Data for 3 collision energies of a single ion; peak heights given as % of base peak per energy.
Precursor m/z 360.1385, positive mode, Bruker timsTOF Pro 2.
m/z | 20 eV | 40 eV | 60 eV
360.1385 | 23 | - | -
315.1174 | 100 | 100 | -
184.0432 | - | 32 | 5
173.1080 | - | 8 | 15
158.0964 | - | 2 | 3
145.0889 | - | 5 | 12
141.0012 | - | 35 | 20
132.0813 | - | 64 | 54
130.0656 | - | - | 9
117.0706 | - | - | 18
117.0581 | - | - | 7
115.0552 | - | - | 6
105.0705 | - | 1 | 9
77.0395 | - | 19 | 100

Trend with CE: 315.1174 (C17H19N2O2S+) dominant early, 77.0395 (C6H5+) dominant late.
State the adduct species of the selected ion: [M+H]+
Suggest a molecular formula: C18H21N3O3S
Report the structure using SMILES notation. O=S(=O)(NCCN1CCc2ccccc2C1C(N)=O)c1ccccc1
